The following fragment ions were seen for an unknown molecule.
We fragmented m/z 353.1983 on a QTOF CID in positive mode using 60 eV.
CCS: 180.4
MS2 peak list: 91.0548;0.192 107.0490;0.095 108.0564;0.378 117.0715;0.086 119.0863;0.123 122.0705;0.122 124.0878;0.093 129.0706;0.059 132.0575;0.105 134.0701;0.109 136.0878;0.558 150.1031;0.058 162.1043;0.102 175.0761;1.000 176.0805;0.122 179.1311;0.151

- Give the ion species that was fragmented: [M+H]+
- Top-ranked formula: C20H24N4O2
- Structure, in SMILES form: O=C(c1ccc2c(c1O)CCCC2)N1CCCN(c2cccnn2)CC1
